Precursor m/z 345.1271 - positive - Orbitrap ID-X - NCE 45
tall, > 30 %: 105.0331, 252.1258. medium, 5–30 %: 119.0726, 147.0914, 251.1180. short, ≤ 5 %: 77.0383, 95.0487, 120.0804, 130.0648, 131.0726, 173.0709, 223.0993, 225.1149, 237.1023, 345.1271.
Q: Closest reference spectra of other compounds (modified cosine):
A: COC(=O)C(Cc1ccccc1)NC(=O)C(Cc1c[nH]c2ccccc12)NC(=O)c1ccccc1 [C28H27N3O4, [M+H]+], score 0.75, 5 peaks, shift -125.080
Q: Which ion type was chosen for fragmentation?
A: [M+H]+
Q: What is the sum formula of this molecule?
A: C18H20N2O3S
Q: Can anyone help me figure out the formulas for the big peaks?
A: 252.1258 C16H16N2O+, 119.0726 C8H9N+, 105.0331 C7H5O+
Q: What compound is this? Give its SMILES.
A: CCS(=O)(=O)Nc1ccc2c(c1)CN(C(=O)c1ccccc1)CC2
